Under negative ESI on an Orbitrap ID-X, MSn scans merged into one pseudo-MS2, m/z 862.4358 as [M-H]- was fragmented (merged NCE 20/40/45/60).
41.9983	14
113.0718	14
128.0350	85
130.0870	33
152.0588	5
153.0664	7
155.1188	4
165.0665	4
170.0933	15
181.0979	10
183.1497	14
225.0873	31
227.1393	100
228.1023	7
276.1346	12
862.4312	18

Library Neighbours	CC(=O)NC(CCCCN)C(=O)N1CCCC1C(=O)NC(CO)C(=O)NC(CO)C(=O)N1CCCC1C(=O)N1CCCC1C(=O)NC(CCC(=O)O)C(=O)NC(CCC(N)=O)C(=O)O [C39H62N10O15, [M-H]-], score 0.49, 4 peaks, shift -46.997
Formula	C44H61N7O11
Fragments	276.1346 C14H18N3O3-, 227.1393 C11H19N2O3-, 183.1497 C10H19N2O-, 130.0870 C6H12NO2-, 41.9983 CNO-
Class	Amino acids, peptides, and analogues
Smiles	CCC(C)C(NC(=O)C1CCCN1C(=O)C(CCC(=O)O)NC(=O)C(NC(=O)C(Cc1ccccc1)NC(=O)C1CCCN1C(=O)C(N)Cc1ccc(O)cc1)C(C)C)C(=O)O
Name	H-Tyr-Pro-Phe-Val-Glu-Pro-Ile-OH
